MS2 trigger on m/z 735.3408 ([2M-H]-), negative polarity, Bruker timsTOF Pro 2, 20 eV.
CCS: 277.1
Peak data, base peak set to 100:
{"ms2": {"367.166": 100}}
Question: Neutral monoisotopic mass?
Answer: 368.1736
Question: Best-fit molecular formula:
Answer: C21H24N2O4
Question: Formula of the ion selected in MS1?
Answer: C42H47N4O8-
Question: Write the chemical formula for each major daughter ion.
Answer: 367.166 C21H23N2O4-
